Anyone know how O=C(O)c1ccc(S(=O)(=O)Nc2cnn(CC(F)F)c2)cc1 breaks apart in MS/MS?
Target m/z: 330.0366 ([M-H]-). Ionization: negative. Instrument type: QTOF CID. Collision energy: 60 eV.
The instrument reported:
Peak m/z	Relative	annotation
221.0264	11
155.0625	2
141.0435	4
141.0014	22	C6H5O2S-
139.9935	25
137.0246	48
121.0297	89	C7H5O2-
102.0351	8
93.0352	100
77.0406	23
76.0324	18
63.9629	4	O2S-
Ion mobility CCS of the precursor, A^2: 169.9
